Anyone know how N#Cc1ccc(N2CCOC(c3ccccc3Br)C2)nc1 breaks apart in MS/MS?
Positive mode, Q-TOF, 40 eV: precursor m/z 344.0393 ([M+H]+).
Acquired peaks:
mz 92.0506 intens 28 / mz 103.0300 intens 227 C6H3N2+ / mz 104.0632 intens 25 C8H8+ / mz 119.0615 intens 271 C7H7N2+ / mz 120.0581 intens 135 C6H6N3+ / mz 128.0629 intens 89 C10H8+ / mz 129.0459 intens 49 C8H5N2+ / mz 144.0564 intens 238 C8H6N3+ / mz 146.0722 intens 999 C8H8N3+ / mz 168.9655 intens 41 C7H6Br+ / mz 180.9658 intens 42 C8H6Br+ / mz 219.0823 intens 25 / mz 220.0880 intens 151 C14H10N3+ / mz 232.0877 intens 149 C15H10N3+ / mz 246.1035 intens 90 C16H12N3+ / mz 300.0141 intens 31 C14H11BrN3+ / mz 326.0301 intens 132 C16H13BrN3+
CCS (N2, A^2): 170.8
